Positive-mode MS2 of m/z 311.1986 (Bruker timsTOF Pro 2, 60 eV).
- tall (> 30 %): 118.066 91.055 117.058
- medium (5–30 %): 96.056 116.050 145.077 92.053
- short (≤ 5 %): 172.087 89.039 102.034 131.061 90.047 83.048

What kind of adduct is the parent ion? [M+H]+. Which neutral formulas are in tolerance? C15H31ClO4 (+0.8 ppm), C17H22N6 (+2.3 ppm), C11H24F2N6O2 (-5.0 ppm), C13H28ClFN4O (-7.2 ppm); 24 CHNOPSFCl formulas within 10 ppm. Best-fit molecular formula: C17H22N6. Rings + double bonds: 10. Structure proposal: Cc1cc(CNc2ccnn2CC(C)C)ccc1-n1cncn1.
